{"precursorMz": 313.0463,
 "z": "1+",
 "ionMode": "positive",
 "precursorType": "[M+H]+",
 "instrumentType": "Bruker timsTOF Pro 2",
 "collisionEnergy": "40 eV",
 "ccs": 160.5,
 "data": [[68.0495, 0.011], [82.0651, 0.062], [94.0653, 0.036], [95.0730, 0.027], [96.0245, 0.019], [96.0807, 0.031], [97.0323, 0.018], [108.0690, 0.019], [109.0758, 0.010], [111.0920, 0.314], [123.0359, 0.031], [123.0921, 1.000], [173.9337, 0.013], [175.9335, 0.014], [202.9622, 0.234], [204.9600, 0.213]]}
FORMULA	C12H14BrFN4
SMILES	Cc1nn(C)c(C)c1CNc1ncc(F)cc1Br
NAME	3-bromo-5-fluoro-N-[(1,3,5-trimethyl-1H-pyrazol-4-yl)methyl]pyridin-2-amine
